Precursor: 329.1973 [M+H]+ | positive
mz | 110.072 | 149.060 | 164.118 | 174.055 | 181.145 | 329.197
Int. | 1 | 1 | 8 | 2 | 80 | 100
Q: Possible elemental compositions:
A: C18H24N4O2 (+0.3 ppm), C13H25ClN8 (+2.9 ppm), C15H25FN4O3 (-3.2 ppm), C16H29N2O3P (-4.7 ppm); 16 CHNOPSFCl formulas within 5 ppm
Q: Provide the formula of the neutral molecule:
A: C18H24N4O2
Q: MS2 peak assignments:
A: 181.145 C9H17N4+, 164.118 C9H14N3+
Q: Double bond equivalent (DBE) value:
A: 9
Q: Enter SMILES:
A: CCc1ccc(O)c(C(=O)NC2CCN(c3nccn3C)CC2)c1
Q: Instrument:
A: Orbitrap ID-X
Q: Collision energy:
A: NCE 20%
